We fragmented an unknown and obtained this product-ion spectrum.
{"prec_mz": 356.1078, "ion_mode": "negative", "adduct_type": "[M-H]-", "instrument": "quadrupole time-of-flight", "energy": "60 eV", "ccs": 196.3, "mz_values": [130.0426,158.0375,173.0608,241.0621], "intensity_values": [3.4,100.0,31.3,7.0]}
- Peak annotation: 173.0608 C11H9O2-
- Best-fit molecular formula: C18H19N3O3S
- Rings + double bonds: 11
- Substructures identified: amide; benzene ring
- Write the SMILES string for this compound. CCc1ccc2oc(C(=O)Nc3nnc(CC(C)C)s3)cc(=O)c2c1
